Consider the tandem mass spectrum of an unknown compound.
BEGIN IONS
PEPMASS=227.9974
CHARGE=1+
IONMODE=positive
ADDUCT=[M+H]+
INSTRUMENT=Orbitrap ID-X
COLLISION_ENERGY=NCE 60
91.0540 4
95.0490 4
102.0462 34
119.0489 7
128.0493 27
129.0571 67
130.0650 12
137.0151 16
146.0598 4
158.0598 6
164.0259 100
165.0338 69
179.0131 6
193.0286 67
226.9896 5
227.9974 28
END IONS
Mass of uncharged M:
226.9905
Annotated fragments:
193.0286 C10H8ClNO+, 165.0338 C9H8ClN+, 164.0259 C9H7ClN+, 129.0571 C9H7N+, 128.0493 C9H6N+
Which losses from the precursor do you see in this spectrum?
Cl (a chlorine radical) to 193.0286
Composition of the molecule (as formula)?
C10H7Cl2NO
Output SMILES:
c1(Cl)cc(Cl)c2ccc(C)nc2c1O
Which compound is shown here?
Chlorquinaldol
